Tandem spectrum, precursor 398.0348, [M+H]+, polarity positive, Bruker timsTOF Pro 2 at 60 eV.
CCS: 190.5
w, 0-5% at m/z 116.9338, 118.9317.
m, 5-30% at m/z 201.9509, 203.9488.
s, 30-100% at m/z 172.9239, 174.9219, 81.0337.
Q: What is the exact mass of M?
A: 397.0273
Q: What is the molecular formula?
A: C15H16BrN3O5
Q: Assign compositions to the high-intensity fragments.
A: 201.9509 C6H5BrNO2+, 172.9239 C5H2BrO2+, 81.0337 C5H5O+
Q: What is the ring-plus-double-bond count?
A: 9
Q: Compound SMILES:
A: CC(NC(=O)CNC(=O)c1ccc(Br)o1)C(=O)NCc1ccco1
